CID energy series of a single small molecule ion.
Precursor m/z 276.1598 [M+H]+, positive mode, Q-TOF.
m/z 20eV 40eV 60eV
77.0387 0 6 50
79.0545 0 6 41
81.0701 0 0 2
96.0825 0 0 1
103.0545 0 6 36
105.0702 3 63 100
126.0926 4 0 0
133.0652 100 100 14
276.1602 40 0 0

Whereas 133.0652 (C9H9O+) is the most intense fragment under gentle conditions, 105.0702 (C8H9+) prevails under harsh ones.
Peak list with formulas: 133.0652 C9H9O+, 105.0702 C8H9+, 103.0545 C8H7+, 79.0545 C6H7+, 77.0387 C6H5+. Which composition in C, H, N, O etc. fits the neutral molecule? C16H21NO3. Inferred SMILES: Cc1ccc(C(=O)N2CCC(C(=O)O)C(C)C2)cc1C.
